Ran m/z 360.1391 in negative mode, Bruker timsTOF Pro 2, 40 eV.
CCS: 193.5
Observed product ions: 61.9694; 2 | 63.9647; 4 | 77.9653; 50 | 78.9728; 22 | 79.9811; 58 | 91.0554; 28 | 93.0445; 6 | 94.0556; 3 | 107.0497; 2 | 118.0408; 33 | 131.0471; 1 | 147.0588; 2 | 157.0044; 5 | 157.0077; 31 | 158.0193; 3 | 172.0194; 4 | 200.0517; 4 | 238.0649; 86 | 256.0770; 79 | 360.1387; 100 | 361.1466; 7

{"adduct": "[M-H]-", "formula": "C18H23N3O3S", "smiles": "NS(=O)(=O)c1cccnc1N1CCC(OCCc2ccccc2)CC1"}
